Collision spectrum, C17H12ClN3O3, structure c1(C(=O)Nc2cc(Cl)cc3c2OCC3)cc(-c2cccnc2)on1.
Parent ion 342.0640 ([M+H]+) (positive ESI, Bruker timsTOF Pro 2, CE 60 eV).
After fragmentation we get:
    78.035,28 (C5H4N+)
    79.042,85 (C5H5N+)
    80.050,51 (C5H6N+)
    92.050,28
    105.046,23
    119.061,21 (C7H7N2+)
    129.046,41 (C8H5N2+)
    147.056,100 (C8H7N2O+)
CCS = 195.0
